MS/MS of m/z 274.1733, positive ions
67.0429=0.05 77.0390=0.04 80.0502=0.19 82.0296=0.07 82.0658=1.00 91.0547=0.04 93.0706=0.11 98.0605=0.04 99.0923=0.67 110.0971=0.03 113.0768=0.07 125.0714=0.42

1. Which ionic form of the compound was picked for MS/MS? [M+H]+
2. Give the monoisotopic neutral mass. 273.1653
3. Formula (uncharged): C13H21F2N3O
4. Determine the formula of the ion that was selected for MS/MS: C13H22F2N3O+
5. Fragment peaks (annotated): 125.0714 C6H9N2O+; 113.0768 C7H10F+; 99.0923 C5H11N2+; 82.0658 C5H8N+; 82.0296 C4H4NO+
6. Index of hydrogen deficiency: 4
7. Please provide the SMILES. O=C(NCCC1CCCC1(F)F)N1CC2CC1CN2
8. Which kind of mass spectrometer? Bruker timsTOF Pro 2
9. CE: 40 eV
10. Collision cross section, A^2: 161.1
